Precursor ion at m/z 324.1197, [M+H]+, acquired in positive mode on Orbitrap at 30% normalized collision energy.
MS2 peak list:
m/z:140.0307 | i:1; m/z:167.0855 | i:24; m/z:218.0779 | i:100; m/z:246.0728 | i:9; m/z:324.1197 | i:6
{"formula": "C20H15F2NO", "smiles": "c1ccccc1C(C(=O)Nc1c(F)cccc1F)c1ccccc1"}
